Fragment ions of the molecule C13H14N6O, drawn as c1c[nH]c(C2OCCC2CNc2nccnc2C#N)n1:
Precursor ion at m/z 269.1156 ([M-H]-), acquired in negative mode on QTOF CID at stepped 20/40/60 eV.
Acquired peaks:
106.0536 [59] C6H6N2-
107.0606 [1000] C6H7N2-
117.0463 [30] C7H5N2-
119.0613 [132] C7H7N2-
137.0722 [527] C7H9N2O-
269.1165 [21] C13H13N6O-
